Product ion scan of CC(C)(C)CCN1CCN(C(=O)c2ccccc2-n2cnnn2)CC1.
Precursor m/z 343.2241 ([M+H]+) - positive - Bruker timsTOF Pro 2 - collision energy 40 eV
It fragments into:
90.0343|125
117.0451|155
128.1442|34
145.0405|999
171.0558|47
171.1864|184
188.0824|177
214.0984|75
